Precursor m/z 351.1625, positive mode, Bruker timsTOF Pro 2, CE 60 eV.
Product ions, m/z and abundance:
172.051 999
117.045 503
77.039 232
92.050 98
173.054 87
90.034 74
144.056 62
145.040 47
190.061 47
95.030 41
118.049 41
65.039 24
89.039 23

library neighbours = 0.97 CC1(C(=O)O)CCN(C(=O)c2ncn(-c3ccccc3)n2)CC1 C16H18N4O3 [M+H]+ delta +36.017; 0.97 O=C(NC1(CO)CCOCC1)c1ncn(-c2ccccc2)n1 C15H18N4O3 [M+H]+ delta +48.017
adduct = [M+H]+
candidate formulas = C14H24ClF5N2 (+1.2 ppm), C20H19FN4O (+2.7 ppm), C17H29ClFO2P (-7.3 ppm), C13H26ClF3N2O3 (-9.1 ppm); 61 CHNOPSFCl formulas within 10 ppm
formula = C20H19FN4O
smiles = O=C(c1ncn(-c2ccccc2)n1)N(c1cccc(F)c1)C1CCCC1
